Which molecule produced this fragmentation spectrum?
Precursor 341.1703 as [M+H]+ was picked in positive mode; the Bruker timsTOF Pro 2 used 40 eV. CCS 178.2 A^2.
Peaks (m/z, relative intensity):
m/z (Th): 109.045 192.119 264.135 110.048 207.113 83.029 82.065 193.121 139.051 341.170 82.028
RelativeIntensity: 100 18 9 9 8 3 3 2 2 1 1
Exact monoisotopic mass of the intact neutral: 340.1621
What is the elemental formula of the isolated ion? C17H26FN2O2S+
Fragment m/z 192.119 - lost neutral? C5H11NO2S
Formula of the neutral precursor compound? C17H25FN2O2S
Structure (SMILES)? O=S(=O)(CC1CCC1)NC1CCN(Cc2ccccc2F)CC1
